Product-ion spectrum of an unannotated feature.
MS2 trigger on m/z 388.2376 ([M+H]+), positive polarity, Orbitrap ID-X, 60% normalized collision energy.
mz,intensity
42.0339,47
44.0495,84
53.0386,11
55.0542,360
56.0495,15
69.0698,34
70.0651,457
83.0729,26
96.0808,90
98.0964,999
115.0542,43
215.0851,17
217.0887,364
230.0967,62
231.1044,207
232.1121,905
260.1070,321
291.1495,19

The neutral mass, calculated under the [M+H]+ assumption, is 388.2376 - 1.0073 = 387.2303 Da.
Within 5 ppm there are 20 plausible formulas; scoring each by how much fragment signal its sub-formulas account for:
C15H27F2N9O -0.9 ppm, 86%
C25H29N3O -1.9 ppm, 100%
C18H26FN9 +2.1 ppm, 67%
C11H34N9O2PS +2.4 ppm, 68%
Taking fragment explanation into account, C25H29N3O ranks highest (-1.9 ppm; RDBE 13).
Working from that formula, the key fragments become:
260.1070 C18H14NO+, loss of C7H16N2
232.1121 C17H14N+, loss of C8H16N2O
231.1044 C17H13N+, loss of C8H17N2O
217.0887 C16H11N+, loss of C9H19N2O
98.0964 C6H12N+, loss of C19H18N2O
96.0808 C6H10N+, loss of C19H20N2O
70.0651 C4H8N+, loss of C21H22N2O
55.0542 C4H7+, loss of C21H23N3O
44.0495 C2H6N+, loss of C23H24N2O
For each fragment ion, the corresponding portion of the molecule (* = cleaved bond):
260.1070 *C(=O)Cc1c(C)nc2ccccc2c1-c1ccccc1
232.1121 *Cc1c(C)nc2ccccc2c1-c1ccccc1
231.1044 *Cc1c(C)nc2ccccc2c1-c1ccccc1
217.0887 *c1c(C)nc2ccccc2c1-c1ccccc1
What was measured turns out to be Cc1nc2ccccc2c(-c2ccccc2)c1CC(=O)N(C)C1CCN(C)CC1, i.e. C25H29N3O.
Other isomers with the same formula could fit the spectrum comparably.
